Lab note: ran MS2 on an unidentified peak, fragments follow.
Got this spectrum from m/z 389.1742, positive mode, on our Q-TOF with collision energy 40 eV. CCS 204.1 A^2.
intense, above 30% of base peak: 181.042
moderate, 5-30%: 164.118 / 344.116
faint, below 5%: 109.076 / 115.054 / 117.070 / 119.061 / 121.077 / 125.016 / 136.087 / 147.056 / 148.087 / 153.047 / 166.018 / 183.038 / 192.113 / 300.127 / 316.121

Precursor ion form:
[M+H]+
Proposed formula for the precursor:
C20H26ClN4O2+
Which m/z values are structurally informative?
125.016 = chlorobenzyl
What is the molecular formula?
C20H25ClN4O2
Calculate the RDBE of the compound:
10
In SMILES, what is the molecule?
O=C(C1c2cnn(C)c2CCN1C(=O)c1ccc(C(C)C)c(Cl)c1)N(C)C
